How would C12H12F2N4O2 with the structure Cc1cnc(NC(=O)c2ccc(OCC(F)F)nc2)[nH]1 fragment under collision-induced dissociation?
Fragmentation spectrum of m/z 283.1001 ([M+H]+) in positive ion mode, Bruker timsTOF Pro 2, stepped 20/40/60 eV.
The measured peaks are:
Big peaks: 186.037,265.090,283.101
Mid-size peaks: 93.021,94.029,95.013,118.047,122.024,158.042
Small peaks: 65.020,66.034,83.029,92.031,99.055,107.037,110.040,185.053
CCS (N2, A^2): 167.6
